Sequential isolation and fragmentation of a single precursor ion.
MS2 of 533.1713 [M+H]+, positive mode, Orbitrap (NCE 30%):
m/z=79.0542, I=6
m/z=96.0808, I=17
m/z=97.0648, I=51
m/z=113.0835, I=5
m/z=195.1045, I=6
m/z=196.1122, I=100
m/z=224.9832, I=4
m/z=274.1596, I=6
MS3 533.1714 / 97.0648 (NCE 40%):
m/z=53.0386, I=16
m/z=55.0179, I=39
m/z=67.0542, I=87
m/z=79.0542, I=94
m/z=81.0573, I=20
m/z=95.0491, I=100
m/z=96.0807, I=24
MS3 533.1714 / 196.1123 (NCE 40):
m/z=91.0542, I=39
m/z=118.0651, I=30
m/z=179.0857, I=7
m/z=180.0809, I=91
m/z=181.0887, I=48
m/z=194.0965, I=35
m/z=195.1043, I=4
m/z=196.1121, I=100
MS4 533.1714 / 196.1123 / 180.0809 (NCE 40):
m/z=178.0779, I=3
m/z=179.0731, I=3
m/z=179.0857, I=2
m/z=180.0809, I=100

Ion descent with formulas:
C27H28F3N2O4S+, minus C21H19F3N2O3S gives C6H9O+
C27H28F3N2O4S+, minus C13H14F3NO4S gives C14H14N+, minus CH4 gives C13H10N+
Q: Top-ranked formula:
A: C27H27F3N2O4S
Q: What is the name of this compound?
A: SMAP-2
Q: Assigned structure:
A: O=S(=O)(NC1CCCC(N2c3ccccc3CCc3ccccc32)C1O)c1ccc(OC(F)(F)F)cc1
